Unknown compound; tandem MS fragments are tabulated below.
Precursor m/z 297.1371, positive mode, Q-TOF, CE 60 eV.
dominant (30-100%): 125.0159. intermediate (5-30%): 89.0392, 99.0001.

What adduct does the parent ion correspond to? [M+H]+
Neutral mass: 296.1292
What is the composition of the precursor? C15H22ClN2O2+
Formula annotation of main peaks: 125.0159 C7H6Cl+; 89.0392 C7H5+
Determine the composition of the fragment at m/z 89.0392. C7H5+
If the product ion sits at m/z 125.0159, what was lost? C8H16N2O2
Which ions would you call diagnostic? 125.0159 = chlorobenzyl
Elemental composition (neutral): C15H21ClN2O2
How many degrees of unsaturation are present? 6
Predicted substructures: carboxylic acid, tertiary amine, benzene ring, piperidine, aryl chloride
Give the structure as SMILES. CN(CC(=O)O)C1CCN(Cc2ccccc2Cl)CC1
Name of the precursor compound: 2-({1-[(2-chlorophenyl)methyl]piperidin-4-yl}(methyl)amino)acetic acid
